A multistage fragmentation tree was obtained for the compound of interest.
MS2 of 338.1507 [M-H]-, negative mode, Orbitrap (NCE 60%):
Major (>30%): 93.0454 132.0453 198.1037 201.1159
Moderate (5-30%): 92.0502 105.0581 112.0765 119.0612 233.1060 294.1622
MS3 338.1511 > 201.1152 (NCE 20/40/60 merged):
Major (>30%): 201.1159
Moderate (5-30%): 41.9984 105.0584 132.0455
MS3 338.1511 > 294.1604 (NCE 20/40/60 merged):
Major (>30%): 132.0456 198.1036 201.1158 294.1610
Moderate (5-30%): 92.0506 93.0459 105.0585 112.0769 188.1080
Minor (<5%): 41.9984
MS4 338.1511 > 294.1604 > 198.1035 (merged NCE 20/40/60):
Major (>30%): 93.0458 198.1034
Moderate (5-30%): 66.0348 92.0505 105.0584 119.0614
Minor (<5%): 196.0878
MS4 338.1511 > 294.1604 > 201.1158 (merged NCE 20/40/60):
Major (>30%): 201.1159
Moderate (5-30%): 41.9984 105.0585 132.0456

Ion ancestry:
C19H20N3O3- -(C6H5N2O2)-> C13H15NO-
C19H20N3O3- -(CO2)-> C18H20N3O- -(C6H8O)-> C12H12N3-
C19H20N3O3- -(CO2)-> C18H20N3O- -(C5H5N2)-> C13H15NO-
What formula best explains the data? C19H21N3O3
Inferred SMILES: O=C(O)c1cccc(NCc2cccc(NC(=O)C3CCCC3)c2)n1
